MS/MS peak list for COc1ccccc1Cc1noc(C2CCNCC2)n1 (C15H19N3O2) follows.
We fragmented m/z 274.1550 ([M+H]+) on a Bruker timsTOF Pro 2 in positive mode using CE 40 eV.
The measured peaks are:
    84.081/8
    91.055/100
    93.070/9
    94.066/5
    112.076/5
    121.065/25
    148.063/7
    163.087/6
CCS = 161.7
